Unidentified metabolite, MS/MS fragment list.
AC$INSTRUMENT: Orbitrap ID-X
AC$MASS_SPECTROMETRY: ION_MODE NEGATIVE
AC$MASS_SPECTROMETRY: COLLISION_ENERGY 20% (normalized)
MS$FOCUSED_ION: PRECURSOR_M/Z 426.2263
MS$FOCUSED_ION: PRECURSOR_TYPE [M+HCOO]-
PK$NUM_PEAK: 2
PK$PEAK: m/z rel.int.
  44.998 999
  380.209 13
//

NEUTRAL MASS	381.2277
PRECURSOR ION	C21H28N7O3-
FORMULA	C20H27N7O
SMILES	c1(C)c(CC(=O)N2CCCC(Cn3ccnn3)C2)c(C)nc2c1c(C)nn2C
